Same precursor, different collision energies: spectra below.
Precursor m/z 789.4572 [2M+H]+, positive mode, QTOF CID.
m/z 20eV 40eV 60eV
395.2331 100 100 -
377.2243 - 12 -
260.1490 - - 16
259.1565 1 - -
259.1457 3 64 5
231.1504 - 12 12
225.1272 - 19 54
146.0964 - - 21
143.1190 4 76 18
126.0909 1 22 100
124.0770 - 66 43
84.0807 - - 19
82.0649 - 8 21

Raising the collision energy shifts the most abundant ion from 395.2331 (C24H31N2O3+) to 126.0909 (C7H12NO+).
Question: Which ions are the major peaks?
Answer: 395.2331 C24H31N2O3+, 377.2243 C24H29N2O2+, 259.1457 C15H19N2O2+, 231.1504 C14H19N2O+, 225.1272 C16H17O+, 146.0964 C10H12N+, 143.1190 C7H15N2O+, 126.0909 C7H12NO+
Question: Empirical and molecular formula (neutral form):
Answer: C24H30N2O3
Question: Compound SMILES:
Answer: c1(OC(C(=O)NC2CCN(C(C)=O)CC2)c2ccccc2)cccc(C(C)C)c1
